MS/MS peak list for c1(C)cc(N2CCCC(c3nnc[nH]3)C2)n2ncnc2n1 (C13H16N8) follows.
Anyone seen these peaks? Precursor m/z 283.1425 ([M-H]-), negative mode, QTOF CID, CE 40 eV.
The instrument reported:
> 30 %: [148.0630 [C6H6N5-]]
5–30 %: [81.0337 [C3H3N3-] 83.0373 122.0717 [C6H8N3-] 283.1412 [C13H15N8-]]
≤ 5 %: [107.0371 [C4H3N4-] 133.0516 [C6H5N4-]]
CCS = 167.0
